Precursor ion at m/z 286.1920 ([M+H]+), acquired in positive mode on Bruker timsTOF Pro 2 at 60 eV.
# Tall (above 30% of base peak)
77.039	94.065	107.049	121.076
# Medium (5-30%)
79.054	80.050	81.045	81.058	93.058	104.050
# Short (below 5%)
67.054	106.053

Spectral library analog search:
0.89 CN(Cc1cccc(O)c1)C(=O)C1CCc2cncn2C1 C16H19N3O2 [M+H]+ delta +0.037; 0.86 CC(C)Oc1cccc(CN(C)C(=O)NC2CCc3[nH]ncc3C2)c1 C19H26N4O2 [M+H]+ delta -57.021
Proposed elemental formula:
C17H23N3O
Assign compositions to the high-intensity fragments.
121.076 C7H9N2+, 107.049 C7H7O+, 104.050 C7H6N+, 94.065 C6H8N+, 81.058 C5H7N+, 81.045 C4H5N2+, 79.054 C6H7+, 77.039 C6H5+
To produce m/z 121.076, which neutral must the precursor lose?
C10H15NO
Rings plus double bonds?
8
What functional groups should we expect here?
phenol; secondary amine; benzene ring; pyrazole
Inferred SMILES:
CC(C)n1ncc2c1C(NCc1ccc(O)cc1)CCC2
